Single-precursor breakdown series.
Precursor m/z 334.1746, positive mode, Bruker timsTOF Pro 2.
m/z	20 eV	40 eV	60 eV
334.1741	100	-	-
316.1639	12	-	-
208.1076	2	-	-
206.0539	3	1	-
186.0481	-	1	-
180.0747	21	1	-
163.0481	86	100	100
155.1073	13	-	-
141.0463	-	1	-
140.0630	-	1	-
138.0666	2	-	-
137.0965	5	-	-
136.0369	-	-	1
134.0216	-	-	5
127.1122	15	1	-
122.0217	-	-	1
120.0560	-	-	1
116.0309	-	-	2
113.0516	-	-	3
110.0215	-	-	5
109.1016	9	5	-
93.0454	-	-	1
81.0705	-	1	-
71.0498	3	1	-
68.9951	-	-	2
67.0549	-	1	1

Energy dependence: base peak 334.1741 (C15H23F3N3O2+) at low CE -> 163.0481 (C6H6F3N2+) at high CE.
ADDUCT: [M+H]+
FRAGMENTS: 316.1639 C15H21F3N3O+; 180.0747 C6H9F3N3+; 163.0481 C6H6F3N2+; 155.1073 C9H15O2+; 127.1122 C8H15O+
FORMULA: C15H22F3N3O2
SMILES: CC(C)C1OCCCC1C(=O)NCc1cn(C)nc1C(F)(F)F
